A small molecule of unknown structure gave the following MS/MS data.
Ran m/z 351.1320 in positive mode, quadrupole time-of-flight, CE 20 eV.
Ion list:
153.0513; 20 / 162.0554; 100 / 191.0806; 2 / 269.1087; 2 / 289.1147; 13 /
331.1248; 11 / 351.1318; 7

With [M+H]+ as the ion type, we get M = 351.1320 - 1.0073 = 350.1247.
formula_candidates=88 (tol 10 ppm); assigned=C18H17F3N2O2; error=+1.5 ppm; rdbe=10
Proposed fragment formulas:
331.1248 C18H17F2N2O2+, loss of hydrogen fluoride (FH)
289.1147 C16H15F2N2O+, loss of C2H3FO
162.0554 C9H8NO2+, loss of C9H10F3N
153.0513 C9H7F2+, loss of C9H11FN2O2
Fragment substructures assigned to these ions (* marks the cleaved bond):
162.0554 *C(=O)c1cccc(NC(C)=O)c1
So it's CC(=O)Nc1cccc(C(=O)NCCc2ccc(C(F)(F)F)cc2)c1, which fits C18H17F3N2O2.
